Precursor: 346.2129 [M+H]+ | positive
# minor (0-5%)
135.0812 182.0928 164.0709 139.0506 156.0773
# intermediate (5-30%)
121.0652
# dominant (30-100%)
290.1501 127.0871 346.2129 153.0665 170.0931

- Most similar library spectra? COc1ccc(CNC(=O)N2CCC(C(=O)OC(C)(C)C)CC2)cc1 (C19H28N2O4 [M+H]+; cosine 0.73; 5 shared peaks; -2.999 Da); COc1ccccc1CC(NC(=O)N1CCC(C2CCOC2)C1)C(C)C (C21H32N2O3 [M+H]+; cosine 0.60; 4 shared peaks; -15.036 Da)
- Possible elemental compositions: C19H27N3O3 (+1.1 ppm), C17H29F2N3S (+1.7 ppm), C16H31ClF3NO (+2.9 ppm), C9H28FN9O2S (-4.2 ppm), C19H27F4N (-6.8 ppm); 26 CHNOPSFCl formulas within 10 ppm
- Elemental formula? C19H27N3O3
- formula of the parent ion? C19H28N3O3+
- Major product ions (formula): 290.1501 C15H20N3O3+; 170.0931 C7H12N3O2+; 153.0665 C7H9N2O2+; 127.0871 C6H11N2O+; 121.0652 C8H9O+
- What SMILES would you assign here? COc1c(C(=O)NCc2ccc(C)cc2OC(C)(C)C)c(C)nn1C
- Which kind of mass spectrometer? Bruker timsTOF Pro 2
- CE: 20 eV
- CCS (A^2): 188.9
